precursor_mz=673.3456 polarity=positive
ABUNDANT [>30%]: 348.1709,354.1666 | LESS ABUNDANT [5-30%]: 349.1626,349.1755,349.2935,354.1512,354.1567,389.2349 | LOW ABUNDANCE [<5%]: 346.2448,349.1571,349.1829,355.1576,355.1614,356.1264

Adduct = [2M+Na]+
Formula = C19H23N3O2
Instrument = Bruker timsTOF Pro 2
Collision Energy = 60 eV
Ccs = 261.6
